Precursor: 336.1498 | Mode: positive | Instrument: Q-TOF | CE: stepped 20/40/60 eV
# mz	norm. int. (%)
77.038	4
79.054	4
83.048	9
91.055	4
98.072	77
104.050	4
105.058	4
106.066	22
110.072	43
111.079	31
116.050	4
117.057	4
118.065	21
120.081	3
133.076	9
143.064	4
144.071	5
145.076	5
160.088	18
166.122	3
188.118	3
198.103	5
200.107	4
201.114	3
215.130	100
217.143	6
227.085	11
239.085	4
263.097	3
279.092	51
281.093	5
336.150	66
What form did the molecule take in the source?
[M+H]+
Formula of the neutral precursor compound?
C15H21N5O2S
What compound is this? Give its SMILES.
CCc1nc(CNc2cccc(S(=O)(=O)NC3CC3)c2C)n[nH]1
